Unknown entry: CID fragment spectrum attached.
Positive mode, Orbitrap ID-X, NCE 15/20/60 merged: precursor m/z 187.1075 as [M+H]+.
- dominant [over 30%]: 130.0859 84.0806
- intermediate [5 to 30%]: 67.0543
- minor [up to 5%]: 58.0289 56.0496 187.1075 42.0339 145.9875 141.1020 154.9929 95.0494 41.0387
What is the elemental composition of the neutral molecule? C8H14N2O3
Enter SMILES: CNC(=O)NC1(C(=O)O)CCCC1
